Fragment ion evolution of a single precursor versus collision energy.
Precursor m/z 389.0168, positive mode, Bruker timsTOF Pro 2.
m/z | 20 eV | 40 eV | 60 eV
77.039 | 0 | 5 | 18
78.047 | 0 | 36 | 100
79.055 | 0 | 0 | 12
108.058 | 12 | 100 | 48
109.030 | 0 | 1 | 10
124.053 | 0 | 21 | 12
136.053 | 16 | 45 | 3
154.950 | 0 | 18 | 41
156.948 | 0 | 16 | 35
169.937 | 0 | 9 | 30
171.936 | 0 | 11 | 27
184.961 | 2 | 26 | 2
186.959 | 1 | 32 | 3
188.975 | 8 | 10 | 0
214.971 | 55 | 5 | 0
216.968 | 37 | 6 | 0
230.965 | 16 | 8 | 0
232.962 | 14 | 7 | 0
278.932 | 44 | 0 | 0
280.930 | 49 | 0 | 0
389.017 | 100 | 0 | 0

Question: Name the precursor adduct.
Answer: [M+H]+
Question: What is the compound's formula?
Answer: C14H17BrN2O4S
Question: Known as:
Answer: 1-(4-bromo-2,5-dimethoxybenzenesulfonyl)-2-(propan-2-yl)-1H-imidazole
Question: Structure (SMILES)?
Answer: COc1cc(S(=O)(=O)n2ccnc2C(C)C)c(OC)cc1Br
